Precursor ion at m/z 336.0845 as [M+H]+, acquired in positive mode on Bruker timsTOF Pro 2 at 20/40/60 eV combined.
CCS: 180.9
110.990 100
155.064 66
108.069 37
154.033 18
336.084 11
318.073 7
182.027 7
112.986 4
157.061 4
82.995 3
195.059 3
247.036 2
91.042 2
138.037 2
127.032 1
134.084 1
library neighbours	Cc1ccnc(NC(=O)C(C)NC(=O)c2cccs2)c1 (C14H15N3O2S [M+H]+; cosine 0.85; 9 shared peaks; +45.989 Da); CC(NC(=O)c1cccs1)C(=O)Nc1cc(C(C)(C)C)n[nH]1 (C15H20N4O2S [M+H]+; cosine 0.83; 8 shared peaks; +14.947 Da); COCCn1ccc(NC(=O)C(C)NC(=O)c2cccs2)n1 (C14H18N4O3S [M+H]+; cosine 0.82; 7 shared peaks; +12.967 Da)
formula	C15H17N3O2S2
fragments	318.073 C15H16N3OS2+; 182.027 C8H8NO2S+; 155.064 C7H11N2S+; 154.033 C7H8NOS+; 110.990 C5H3OS+; 108.069 C6H8N2+
neutral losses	H2O (water) to 318.073
smiles	CSCc1ccnc(NC(=O)C(C)NC(=O)c2cccs2)c1
